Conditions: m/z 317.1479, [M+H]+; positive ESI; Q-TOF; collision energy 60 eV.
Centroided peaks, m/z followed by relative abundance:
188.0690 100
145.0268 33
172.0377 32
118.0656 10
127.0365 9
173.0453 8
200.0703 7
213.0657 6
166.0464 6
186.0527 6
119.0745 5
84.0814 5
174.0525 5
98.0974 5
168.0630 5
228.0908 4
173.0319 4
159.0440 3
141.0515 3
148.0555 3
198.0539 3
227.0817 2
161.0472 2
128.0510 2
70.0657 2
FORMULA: C15H19F3N2O2
SMILES: CCC(C(=O)O)N1CCN(c2cccc(C(F)(F)F)c2)CC1
